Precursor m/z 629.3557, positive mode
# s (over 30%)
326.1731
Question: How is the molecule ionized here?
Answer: [2M+Na]+
Question: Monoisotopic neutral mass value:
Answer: 303.1834
Question: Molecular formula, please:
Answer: C18H25NO3
Question: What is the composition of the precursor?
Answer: C36H50N2NaO6+
Question: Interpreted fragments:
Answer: 326.1731 C18H25NNaO3+
Question: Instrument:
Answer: Bruker timsTOF Pro 2
Question: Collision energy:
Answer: 60 eV
Question: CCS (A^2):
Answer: 241.7
